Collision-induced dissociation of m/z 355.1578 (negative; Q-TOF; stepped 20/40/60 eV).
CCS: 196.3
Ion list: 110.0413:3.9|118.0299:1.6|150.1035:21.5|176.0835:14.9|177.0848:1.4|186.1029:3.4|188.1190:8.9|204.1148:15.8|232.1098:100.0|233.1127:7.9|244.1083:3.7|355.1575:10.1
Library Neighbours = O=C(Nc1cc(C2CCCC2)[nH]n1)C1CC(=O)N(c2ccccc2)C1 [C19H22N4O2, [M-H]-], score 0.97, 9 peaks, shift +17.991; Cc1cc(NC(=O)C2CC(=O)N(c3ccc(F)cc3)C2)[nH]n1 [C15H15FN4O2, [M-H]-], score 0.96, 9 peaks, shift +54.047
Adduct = [M-H]-
Neutral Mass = 356.1649
Formula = C19H21FN4O2
Fragments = 232.1098 C12H14N3O2-, 204.1148 C11H14N3O-, 150.1035 C8H12N3-
Rdbe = 11
Name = N-(5-cyclopentyl-1H-pyrazol-3-yl)-1-(2-fluorophenyl)-5-oxopyrrolidine-3-carboxamide
Smiles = O=C(Nc1cc(C2CCCC2)[nH]n1)C1CC(=O)N(c2ccccc2F)C1
